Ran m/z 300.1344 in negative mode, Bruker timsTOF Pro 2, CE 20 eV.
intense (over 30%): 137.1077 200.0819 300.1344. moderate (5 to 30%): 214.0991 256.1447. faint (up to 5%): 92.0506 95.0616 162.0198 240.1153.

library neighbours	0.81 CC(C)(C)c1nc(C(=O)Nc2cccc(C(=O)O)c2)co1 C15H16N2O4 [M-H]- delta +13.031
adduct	[M-H]-
formula	C16H19N3O3
fragments	256.1447 C15H18N3O-; 214.0991 C12H12N3O-; 200.0819 C11H10N3O-; 137.1077 C8H13N2-
smiles	Cc1c(C(=O)Nc2cccc(C(=O)O)c2)cnn1CC(C)C
